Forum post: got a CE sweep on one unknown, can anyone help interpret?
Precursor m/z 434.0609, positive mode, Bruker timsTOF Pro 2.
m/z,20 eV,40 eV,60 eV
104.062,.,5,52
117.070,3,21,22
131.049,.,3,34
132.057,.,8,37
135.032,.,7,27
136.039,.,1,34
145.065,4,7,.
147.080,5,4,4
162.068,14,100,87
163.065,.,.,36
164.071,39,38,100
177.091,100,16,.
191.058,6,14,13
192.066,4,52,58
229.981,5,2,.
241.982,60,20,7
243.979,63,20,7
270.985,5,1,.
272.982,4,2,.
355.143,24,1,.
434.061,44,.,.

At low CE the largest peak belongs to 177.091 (C11H13O2+); by high CE, 164.071 (C9H10NO2+) is largest.
1. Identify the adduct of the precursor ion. [M+H]+
2. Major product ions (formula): 355.143 C20H21NO5+, 241.982 C9H9BrNO2+, 192.066 C10H10NO3+, 191.058 C10H9NO3+, 177.091 C11H13O2+, 164.071 C9H10NO2+, 162.068 C10H10O2+, 132.057 C9H8O+
3. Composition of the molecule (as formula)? C20H20BrNO5
4. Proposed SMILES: C=CCc1ccc(OCC(=O)Nc2cc3c(cc2Br)OCCO3)c(OC)c1
5. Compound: N-(7-bromo-2,3-dihydro-1,4-benzodioxin-6-yl)-2-[2-methoxy-4-(prop-2-en-1-yl)phenoxy]acetamide
